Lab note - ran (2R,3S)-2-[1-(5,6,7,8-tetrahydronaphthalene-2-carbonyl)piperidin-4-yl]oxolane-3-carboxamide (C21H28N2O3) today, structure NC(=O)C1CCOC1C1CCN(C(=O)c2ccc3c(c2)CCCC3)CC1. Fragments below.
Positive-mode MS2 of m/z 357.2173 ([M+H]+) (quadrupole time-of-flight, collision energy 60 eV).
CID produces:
91.0545 (100) = C7H7+; 159.0811 (92) = C11H11O+; 131.0860 (62) = C10H11+; 116.0624 (32) = C9H8+; 129.0701 (24) = C10H9+; 115.0547 (11) = C9H7+; 103.0546 (5) = C8H7+; 128.0626 (3) = C10H8+
CCS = 192.5
